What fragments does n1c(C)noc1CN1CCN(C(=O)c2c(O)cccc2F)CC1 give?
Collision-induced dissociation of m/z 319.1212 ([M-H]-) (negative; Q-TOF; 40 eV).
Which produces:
strong (>30%): 111.0256 [C6H4FO-] 235.0895 [C12H12FN2O2-]
medium (5-30%): 91.0205 180.0459
CCS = 178.7
